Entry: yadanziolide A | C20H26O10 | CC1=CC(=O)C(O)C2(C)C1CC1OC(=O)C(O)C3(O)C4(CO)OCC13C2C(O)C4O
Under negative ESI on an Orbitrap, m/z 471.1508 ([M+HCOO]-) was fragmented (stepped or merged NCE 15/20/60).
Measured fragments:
71.0132 : 6 "C3H3O2-"
107.0495 : 5 "C7H7O-"
135.0443 : 5 "C8H7O2-"
137.0600 : 23 "C8H9O2-"
149.0599 : 5 "C9H9O2-"
211.1117 : 4
239.1067 : 6
253.1223 : 7
257.1174 : 8 "C16H17O3-"
269.1172 : 7
285.1123 : 11 "C17H17O4-"
287.1280 : 11 "C17H19O4-"
377.1233 : 9 "C19H21O8-"
389.1234 : 9 "C20H21O8-"
407.1341 : 100 "C20H23O9-"
425.1448 : 13 "C20H25O10-"
